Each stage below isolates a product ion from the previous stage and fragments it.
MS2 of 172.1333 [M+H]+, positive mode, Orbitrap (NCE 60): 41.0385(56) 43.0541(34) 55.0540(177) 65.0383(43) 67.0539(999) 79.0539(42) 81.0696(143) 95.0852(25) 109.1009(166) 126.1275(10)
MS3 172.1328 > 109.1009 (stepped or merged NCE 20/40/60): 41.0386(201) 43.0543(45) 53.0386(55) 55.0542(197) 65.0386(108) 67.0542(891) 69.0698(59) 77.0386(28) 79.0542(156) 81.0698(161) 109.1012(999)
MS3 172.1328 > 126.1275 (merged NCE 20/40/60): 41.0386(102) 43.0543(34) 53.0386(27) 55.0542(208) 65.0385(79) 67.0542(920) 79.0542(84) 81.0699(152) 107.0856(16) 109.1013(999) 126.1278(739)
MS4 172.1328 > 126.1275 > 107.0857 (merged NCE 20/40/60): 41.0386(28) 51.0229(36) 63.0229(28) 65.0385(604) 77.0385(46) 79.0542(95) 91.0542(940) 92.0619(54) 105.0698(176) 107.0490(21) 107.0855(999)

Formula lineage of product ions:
C9H18NO2+ -(CH5NO2)-> C8H13+
C9H18NO2+ -(CH2O2)-> C8H16N+ -(H5N)-> C8H11+
- Elemental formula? C9H17NO2
- Which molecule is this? 2-amino-2-(3-methylcyclohexyl)acetic Acid
- Which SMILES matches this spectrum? CC1CCCC(C(N)C(=O)O)C1
